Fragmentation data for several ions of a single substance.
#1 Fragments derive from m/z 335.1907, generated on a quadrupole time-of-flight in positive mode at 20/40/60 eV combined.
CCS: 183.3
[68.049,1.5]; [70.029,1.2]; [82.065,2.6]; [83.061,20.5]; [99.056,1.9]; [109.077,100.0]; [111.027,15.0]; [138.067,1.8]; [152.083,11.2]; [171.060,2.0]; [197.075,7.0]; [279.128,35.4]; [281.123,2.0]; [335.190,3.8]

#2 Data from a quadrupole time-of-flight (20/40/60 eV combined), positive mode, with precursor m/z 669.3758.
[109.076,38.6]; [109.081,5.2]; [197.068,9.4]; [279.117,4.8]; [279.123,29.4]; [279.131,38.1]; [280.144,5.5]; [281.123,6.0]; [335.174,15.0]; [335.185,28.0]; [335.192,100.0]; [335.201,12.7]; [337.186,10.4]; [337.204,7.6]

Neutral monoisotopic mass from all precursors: 334.1834 from 335.1907 as [M+H]+; 334.1843 from 669.3758 as [2M+H]+.
Question: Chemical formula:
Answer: C17H26N4OS
Question: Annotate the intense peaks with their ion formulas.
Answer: from the [M+H]+ precursor, 279.128 C13H19N4OS+, 152.083 C7H10N3O+, 111.027 C6H7S+, 109.077 C6H9N2+, 83.061 C4H7N2+
Question: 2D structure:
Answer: n1(C(C)(C)C)cc(C(C)NC(=O)NCc2ccc(C)s2)c(C)n1
